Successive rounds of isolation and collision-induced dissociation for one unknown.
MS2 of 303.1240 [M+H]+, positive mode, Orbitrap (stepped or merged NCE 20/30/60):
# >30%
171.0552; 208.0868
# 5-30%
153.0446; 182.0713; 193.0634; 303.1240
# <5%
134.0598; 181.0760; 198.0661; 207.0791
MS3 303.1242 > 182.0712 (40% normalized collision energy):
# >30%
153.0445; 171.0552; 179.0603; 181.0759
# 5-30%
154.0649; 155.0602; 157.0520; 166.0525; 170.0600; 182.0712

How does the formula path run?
C18H15N4O+ -(C7H7NO)-> C11H8N3+
{"formula": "C18H14N4O", "smiles": "N#Cc1cc(N2CC(Oc3ccncc3)C2)nc2ccccc12"}
